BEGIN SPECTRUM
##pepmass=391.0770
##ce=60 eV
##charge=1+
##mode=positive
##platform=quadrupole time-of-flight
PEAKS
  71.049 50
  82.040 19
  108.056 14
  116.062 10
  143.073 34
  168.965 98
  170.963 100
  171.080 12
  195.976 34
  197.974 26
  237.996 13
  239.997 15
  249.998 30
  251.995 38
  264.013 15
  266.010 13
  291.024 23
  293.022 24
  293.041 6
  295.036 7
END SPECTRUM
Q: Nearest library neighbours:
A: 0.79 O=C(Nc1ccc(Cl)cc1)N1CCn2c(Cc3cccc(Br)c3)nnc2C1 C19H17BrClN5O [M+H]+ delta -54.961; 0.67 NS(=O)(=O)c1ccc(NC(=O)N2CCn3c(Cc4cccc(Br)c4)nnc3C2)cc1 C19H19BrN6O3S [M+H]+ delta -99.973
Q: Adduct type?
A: [M+H]+
Q: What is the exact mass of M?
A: 390.0691
Q: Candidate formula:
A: C17H19BrN4O2
Q: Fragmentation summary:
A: 291.024 C12H12BrN4+; 249.998 C10H9BrN3+; 168.965 C7H6Br+; 82.040 C3H4N3+; 71.049 C4H7O+
Q: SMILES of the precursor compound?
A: O=C(C1CCCO1)N1CCn2c(Cc3cccc(Br)c3)nnc2C1
Q: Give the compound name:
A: 3-[(3-bromophenyl)methyl]-7-[(2S)-oxolane-2-carbonyl]-5H,6H,7H,8H-[1,2,4]triazolo[4,3-a]pyrazine
